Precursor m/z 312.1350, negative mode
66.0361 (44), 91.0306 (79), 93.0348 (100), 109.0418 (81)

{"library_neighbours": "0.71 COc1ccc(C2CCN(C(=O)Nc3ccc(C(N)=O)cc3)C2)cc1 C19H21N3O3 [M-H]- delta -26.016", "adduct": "[M-H]-", "formula": "C17H19N3O3", "precursor_ion": "C17H18N3O3-", "fragments": "109.0418 C5H5N2O-, 93.0348 C6H5O-, 91.0306 C5H3N2-, 66.0361 C4H4N-", "groups": "amide; lactam; benzene ring", "smiles": "O=C(NC1CC(=O)N(CCOc2ccccc2)C1)c1ccc[nH]1", "instrument": "Bruker timsTOF Pro 2", "collision_energy": "60 eV", "ccs": "175.7"}
